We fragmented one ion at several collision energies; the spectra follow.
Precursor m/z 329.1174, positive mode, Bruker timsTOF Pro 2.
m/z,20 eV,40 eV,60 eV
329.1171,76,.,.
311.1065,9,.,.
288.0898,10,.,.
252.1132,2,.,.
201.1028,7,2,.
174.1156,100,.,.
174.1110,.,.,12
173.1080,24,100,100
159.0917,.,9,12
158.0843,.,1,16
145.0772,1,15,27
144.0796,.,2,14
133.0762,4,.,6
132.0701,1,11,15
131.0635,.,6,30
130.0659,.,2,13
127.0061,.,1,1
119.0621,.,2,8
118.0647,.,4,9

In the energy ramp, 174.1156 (C11H14N2+) starts as the base peak and 173.1080 (C11H13N2+) ends as it.
adduct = [M+H]+
fragments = 174.1156 C11H14N2+; 173.1080 C11H13N2+; 159.0917 C10H11N2+; 158.0843 C10H10N2+; 144.0796 C10H10N+; 130.0659 C9H8N+
formula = C17H17ClN4O
smiles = Cc1ncc(Cl)c(C(=O)N2CCN(C3CC3)c3ccccc32)n1
